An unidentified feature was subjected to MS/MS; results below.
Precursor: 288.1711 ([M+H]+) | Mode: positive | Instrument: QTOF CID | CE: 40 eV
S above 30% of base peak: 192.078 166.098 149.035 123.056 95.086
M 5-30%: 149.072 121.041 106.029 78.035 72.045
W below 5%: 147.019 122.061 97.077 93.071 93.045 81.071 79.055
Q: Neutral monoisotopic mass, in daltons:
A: 287.1634
Q: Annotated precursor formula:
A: C16H22N3O2+
Q: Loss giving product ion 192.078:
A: C7H12
Q: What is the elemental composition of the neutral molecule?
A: C16H21N3O2
Q: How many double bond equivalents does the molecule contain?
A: 8
Q: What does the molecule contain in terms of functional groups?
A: amide, pyridine
Q: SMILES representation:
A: C(C(=O)Nc1ccc(C(=O)N(C)C)cn1)C1=CCCCC1
